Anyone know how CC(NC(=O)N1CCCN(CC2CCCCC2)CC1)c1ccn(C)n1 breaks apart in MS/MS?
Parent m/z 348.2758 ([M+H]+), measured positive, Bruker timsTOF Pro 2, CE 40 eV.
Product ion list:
97.102 [3%]
101.108 [5%]
109.076 [52%]
140.144 [4%]
154.160 [3%]
169.170 [8%]
195.150 [9%]
197.202 [100%]
